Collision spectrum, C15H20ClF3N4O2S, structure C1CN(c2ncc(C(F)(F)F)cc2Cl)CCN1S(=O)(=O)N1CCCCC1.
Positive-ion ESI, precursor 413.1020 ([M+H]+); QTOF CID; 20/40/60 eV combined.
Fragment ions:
68.049	18.1 C4H6N+
84.081	24.2 C5H10N+
148.043	7.1 C5H10NO2S+
197.009	24.4
209.009	11.0 C7H5ClF3N2+
221.010	9.9 C8H5ClF3N2+
223.018	10.4
235.025	7.3
237.037	21.2
264.051	80.2 C10H10ClF3N3+
328.014	67.2 C10H10ClF3N3O2S+
413.103	100.0 C15H21ClF3N4O2S+
CCS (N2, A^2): 185.2
